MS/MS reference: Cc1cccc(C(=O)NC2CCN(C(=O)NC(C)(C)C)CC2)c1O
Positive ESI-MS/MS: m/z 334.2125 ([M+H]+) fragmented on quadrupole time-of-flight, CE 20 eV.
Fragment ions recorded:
|m/z|height|ion|
|---:|---:|---:|
|101.1077|13|C5H13N2+|
|127.0869|64|C6H11N2O+|
|135.0443|14|C8H7O2+|
|144.1134|6|C6H14N3O+|
|235.1444|100|C13H19N2O2+|
|261.1233|30|C14H17N2O3+|
|278.1503|41|C14H20N3O3+|
|334.2131|11|C18H28N3O3+|
Ion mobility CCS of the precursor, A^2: 183.4
